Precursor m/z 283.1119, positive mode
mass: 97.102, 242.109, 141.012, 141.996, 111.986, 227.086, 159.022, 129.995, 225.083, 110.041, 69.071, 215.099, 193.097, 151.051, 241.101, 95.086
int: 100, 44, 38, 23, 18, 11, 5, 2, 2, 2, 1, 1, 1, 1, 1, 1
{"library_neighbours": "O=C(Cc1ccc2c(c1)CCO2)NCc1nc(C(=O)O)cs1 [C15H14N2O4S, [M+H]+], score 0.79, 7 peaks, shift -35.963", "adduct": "[M+H]+", "formula": "C13H18N2O3S", "smiles": "CC1CCCC(C(=O)NCc2nc(C(=O)O)cs2)C1", "name": "2-{[(3-methylcyclohexyl)formamido]methyl}-1,3-thiazole-4-carboxylic acid", "instrument": "Bruker timsTOF Pro 2", "collision_energy": "40 eV", "ccs": "167.3"}
